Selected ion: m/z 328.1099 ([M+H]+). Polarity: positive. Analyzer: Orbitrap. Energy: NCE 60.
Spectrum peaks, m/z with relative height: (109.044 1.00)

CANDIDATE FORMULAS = C11H19ClF5NO2 (+0.5 ppm), C14H15F2N3O4 (-1.3 ppm), C17H14FN3O3 (+2.2 ppm), C14H18ClF4NO (+4.0 ppm), C9H18F5N3O2S (-4.2 ppm); 31 CHNOPSFCl formulas within 5 ppm
FORMULA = C17H14FN3O3
FRAGMENTS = 109.044 C7H6F+
GROUPS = amide; benzene ring; pyridine; aryl fluoride
SMILES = Cc1cc(NC(=O)c2cccn(Cc3ccccc3F)c2=O)no1
